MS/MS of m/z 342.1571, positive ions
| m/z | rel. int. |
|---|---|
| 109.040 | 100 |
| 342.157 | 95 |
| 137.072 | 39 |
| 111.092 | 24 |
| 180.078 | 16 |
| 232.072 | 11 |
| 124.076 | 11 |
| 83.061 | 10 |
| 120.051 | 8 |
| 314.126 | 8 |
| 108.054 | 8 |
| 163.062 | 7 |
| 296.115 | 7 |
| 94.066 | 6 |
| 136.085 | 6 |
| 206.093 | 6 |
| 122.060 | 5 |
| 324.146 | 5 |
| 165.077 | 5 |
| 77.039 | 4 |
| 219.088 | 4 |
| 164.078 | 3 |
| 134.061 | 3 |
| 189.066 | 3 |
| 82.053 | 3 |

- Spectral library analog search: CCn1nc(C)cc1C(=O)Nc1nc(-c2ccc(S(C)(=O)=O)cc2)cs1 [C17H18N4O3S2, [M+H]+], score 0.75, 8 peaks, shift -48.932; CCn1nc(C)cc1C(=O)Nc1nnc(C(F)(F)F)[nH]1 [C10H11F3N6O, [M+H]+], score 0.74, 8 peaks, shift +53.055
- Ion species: [M+H]+
- How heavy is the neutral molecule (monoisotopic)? 341.1488
- Empirical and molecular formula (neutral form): C17H19N5O3
- Give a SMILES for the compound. c1(-c2nc(CC(=O)Nc3ccccc3OC)no2)cc(C)nn1CC
- Which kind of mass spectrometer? Bruker timsTOF Pro 2
- Energy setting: stepped 20/40/60 eV
- Collision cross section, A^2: 192.6
